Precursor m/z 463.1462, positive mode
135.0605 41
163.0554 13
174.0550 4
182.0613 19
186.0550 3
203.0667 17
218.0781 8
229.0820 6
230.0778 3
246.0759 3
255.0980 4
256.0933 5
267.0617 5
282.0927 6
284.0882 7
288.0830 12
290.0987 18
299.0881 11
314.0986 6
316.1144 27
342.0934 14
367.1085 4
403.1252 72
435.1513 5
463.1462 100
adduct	[M+H]+
candidate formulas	C26H20F2N2O4 (-0.4 ppm), C18H22ClF3N6O3 (-1.0 ppm), C13H26Cl2F2N10S (-4.0 ppm), C17H27Cl2F3N4O3 (-5.0 ppm); 167 CHNOPSFCl formulas within 5 ppm
formula	C26H20F2N2O4
precursor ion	C26H21F2N2O4+
fragments	403.1252 C24H17F2N2O2+, 316.1144 C18H16F2NO2+, 290.0987 C16H14F2NO2+
smiles	c1ccccc1N1C(=O)C2C(C(=O)OC)NC(c3ccc(F)cc3)(c3ccc(F)cc3)C2C1=O
instrument	Orbitrap ID-X
collision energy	NCE 20
